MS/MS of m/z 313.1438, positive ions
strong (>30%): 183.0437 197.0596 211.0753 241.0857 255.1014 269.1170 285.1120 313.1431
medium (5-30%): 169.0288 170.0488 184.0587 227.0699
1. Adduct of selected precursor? [M+H]+
2. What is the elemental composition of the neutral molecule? C14H21ClN4O2
3. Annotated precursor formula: C14H22ClN4O2+
4. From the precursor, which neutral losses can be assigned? C2H4 (ethylene) to 285.1120
5. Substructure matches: pyrimidine, aryl chloride
6. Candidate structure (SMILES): Clc1cnc(N2CCCOCC2)nc1N1CCCOCC1
7. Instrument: Bruker timsTOF Pro 2
8. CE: 40 eV
